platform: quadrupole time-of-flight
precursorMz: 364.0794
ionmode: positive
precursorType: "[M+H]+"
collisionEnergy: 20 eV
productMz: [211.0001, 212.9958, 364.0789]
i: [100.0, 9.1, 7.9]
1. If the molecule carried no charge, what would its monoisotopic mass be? 363.0711
2. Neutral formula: C16H17N3O3S2
3. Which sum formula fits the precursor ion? C16H18N3O3S2+
4. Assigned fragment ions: 211.0001 C8H7N2OS2+
5. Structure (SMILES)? C(=O)(Nc1cc(OC)ccc1OC)c1cc2sc(N(C)C)nc2s1
